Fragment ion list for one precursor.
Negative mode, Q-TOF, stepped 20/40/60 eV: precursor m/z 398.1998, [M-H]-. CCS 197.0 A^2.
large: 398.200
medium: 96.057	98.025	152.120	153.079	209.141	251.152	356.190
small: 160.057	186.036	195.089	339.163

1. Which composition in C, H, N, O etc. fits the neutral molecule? C21H26FN5O2
2. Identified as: N-(1-tert-butyl-3-methyl-1H-pyrazol-5-yl)-2-acetamido-3-(6-fluoro-1H-indol-3-yl)propanamide
3. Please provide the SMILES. CC(=O)NC(Cc1c[nH]c2cc(F)ccc12)C(=O)Nc1cc(C)nn1C(C)(C)C
